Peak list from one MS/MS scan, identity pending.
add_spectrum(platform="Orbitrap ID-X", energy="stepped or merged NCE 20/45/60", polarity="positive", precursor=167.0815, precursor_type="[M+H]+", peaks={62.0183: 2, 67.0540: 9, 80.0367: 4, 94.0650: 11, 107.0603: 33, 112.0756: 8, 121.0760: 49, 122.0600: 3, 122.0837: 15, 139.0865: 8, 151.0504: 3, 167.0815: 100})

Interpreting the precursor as [M+H]+ gives M = 167.0815 - 1.0073, i.e. 166.0742 Da.
Tolerance 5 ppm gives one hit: C8H10N2O2, mass error 0.0 ppm, RDBE 5.
Assigned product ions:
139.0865 C7H11N2O+, loss of carbon monoxide (CO)
122.0837 C7H10N2+, loss of CHO2
121.0760 C7H9N2+, loss of formic acid (or H2O + CO) (CH2O2)
107.0603 C6H7N2+, loss of C2H4O2
80.0367 C4H4N2+, loss of C4H7O2
Substructures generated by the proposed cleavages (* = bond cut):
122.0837 *C(C)(C)c1cncnc1
121.0760 *C(C)(C)c1cncnc1
80.0367 *c1cncnc1
Assigned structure CC(C)(C(=O)O)c1cncnc1; molecular formula C8H10N2O2.
